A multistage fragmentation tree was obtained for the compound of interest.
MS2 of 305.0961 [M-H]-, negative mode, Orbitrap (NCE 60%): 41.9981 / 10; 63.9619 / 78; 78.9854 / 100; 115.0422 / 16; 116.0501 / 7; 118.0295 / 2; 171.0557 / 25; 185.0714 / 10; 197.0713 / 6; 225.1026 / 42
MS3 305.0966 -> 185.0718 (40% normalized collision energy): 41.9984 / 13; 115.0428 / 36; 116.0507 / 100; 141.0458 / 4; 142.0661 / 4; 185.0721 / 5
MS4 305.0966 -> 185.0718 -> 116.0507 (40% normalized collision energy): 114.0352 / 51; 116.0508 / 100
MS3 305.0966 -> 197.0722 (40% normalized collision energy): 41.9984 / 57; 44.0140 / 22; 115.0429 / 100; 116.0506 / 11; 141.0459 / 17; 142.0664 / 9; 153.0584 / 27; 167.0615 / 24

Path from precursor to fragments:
C15H17N2O3S- -(C4H8O2S)-> C11H9N2O- -(C3H3NO)-> C8H6N-
C15H17N2O3S- -(C3H8O2S)-> C12H9N2O-
1. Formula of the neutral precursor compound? C15H18N2O3S
2. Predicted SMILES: CS(=O)(=O)C1CCCN(C(=O)c2ccc3cc[nH]c3c2)C1
